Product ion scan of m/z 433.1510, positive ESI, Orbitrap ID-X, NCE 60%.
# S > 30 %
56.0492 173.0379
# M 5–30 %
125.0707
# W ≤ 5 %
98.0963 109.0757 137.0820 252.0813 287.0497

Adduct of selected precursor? [M+H]+. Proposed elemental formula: C18H23F3N4O3S. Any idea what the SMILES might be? FC(F)(F)c1cccc(OCC2CCN(S(=O)(=O)c3c(C)nn(C)c3C)CC2)n1.
